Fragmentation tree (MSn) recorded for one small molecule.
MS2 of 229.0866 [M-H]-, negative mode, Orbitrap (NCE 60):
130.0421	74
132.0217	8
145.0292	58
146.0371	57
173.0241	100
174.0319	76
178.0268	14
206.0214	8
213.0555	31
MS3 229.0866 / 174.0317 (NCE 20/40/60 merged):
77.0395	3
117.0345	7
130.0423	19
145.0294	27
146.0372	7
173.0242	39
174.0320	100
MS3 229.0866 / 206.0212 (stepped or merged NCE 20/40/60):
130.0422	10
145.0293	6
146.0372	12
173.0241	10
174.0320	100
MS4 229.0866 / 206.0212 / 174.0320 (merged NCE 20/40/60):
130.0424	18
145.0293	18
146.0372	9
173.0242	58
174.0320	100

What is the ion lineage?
C14H13O3-, minus C4H7 gives C10H6O3-
{"formula": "C14H14O3", "class": "Hydroxycoumarins", "np_class": "Shikimates and Phenylpropanoids; Coumarins", "smiles": "CC(C)=CCc1cc2ccc(=O)oc2cc1O", "name": "Demethylsuberosin", "reported_from": "Angelica gigas, Brosimum rubescens, Citrus sulcata, Citrus medica and others"}
